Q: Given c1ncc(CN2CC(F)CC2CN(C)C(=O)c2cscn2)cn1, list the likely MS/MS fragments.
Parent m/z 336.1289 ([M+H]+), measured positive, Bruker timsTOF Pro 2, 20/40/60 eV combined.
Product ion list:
strong (>30%): 93.0452 194.1091 336.1296
medium (5-30%): 80.0502 111.9857 242.0763
weak (<5%): 66.0346 83.9908 95.0609 122.0718 125.0175 143.0276 155.0279 174.1030 222.0702
